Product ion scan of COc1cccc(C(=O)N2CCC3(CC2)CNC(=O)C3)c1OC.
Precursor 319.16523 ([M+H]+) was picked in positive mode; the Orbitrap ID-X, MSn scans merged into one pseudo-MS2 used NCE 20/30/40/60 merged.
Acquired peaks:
INTENSE:
122.03613 [C7H6O2+]; 165.05466 [C9H9O3+]
MODERATE:
51.02292 [C4H3+]; 65.03852 [C5H5+]; 66.04635 [C5H6+]; 77.03848 [C6H5+]; 92.02561 [C6H4O+]; 95.04906 [C6H7O+]; 107.01270; 121.02836 [C7H5O2+]; 150.03105 [C8H6O3+]; 319.16522 [C17H23N2O4+]
FAINT:
50.01510 [C4H2+]; 76.03069 [C6H4+]; 79.05410 [C6H7+]; 94.04127 [C6H6O+]; 105.04464 [C6H5N2+]; 109.02836; 168.04167
